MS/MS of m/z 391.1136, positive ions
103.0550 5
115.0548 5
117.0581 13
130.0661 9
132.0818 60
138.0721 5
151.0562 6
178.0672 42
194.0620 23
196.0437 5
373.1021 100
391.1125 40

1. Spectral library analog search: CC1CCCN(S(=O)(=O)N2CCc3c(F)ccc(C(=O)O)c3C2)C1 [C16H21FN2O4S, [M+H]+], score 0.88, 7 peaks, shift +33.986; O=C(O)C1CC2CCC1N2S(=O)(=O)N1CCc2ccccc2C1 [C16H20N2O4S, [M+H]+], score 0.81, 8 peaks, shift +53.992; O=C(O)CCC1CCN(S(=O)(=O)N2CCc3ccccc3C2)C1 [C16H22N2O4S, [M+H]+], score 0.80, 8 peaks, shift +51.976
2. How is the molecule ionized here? [M+H]+
3. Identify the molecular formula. C19H19FN2O4S
4. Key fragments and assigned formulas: 373.1021 C19H18FN2O3S+; 194.0620 C10H9FNO2+; 178.0672 C10H9FNO+; 151.0562 C9H8FO+; 115.0548 C9H7+
5. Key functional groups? carboxylic acid, sulfonamide, benzene ring, aryl fluoride
6. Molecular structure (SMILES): O=C(O)c1cc(F)cc2c1CN(S(=O)(=O)N1CCc3ccccc3C1)CC2
7. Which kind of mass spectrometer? Bruker timsTOF Pro 2
8. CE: stepped 20/40/60 eV
